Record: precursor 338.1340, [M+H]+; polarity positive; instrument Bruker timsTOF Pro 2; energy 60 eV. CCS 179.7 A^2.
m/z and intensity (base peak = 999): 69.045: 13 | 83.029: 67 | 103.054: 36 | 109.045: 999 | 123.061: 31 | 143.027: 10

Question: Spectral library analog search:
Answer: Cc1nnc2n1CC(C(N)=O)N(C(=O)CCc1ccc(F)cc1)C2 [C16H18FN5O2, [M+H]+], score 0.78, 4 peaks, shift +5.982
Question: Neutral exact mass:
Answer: 337.1260
Question: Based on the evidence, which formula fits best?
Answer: C16H20FN3O2S
Question: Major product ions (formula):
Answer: 109.045 C7H6F+
Question: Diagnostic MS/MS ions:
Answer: 109.045 = fluorobenzyl
Question: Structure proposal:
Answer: Cc1noc(CSCC(=O)NC(c2ccc(F)cc2)C(C)C)n1
Question: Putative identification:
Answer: N-[1-(4-fluorophenyl)-2-methylpropyl]-2-{[(3-methyl-1,2,4-oxadiazol-5-yl)methyl]sulfanyl}acetamide
